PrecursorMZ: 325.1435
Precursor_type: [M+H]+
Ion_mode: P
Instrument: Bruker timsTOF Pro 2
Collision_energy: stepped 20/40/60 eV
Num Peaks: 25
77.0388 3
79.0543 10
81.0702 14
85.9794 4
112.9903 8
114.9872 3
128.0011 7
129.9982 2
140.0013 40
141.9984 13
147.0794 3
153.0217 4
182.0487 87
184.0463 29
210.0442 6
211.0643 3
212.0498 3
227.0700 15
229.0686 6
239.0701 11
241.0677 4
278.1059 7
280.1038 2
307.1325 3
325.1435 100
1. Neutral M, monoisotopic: 324.1353
2. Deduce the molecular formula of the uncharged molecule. C15H21ClN4O2
3. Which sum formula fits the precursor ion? C15H22ClN4O2+
4. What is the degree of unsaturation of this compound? 7
5. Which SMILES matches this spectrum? O=C(NCCC1CCCO1)c1nc(N2CCCC2)ncc1Cl
